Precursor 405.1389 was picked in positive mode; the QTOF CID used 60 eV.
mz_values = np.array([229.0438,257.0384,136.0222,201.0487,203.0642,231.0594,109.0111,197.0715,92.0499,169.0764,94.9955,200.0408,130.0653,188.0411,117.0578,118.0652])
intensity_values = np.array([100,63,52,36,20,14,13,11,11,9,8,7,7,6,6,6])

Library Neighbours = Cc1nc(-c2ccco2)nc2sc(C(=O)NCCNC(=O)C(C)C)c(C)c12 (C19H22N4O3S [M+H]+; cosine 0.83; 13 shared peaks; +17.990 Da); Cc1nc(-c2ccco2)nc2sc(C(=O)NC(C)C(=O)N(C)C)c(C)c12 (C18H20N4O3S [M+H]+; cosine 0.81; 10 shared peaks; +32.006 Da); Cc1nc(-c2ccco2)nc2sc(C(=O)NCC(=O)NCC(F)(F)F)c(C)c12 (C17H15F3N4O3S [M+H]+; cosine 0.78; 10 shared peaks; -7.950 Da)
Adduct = [M+H]+
Formula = C22H20N4O2S
Groups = amide; pyridine; pyrrolidine; furan; thiophene; pyrimidine
Smiles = Cc1nc(-c2ccco2)nc2sc(C(=O)N3CCCC3c3cccnc3)c(C)c12
